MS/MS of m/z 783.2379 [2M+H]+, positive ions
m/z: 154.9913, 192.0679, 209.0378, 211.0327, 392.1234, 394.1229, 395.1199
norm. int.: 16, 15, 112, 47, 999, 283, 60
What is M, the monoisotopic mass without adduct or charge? 391.1162
Suggest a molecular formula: C18H21ClF3NO3
Which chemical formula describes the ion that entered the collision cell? C36H43Cl2F6N2O6+
Assign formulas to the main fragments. 392.1234 C18H22ClF3NO3+
What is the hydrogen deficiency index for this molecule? 7
Instrument: Bruker timsTOF Pro 2
Which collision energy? stepped 20/40/60 eV
Collision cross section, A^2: 262.5
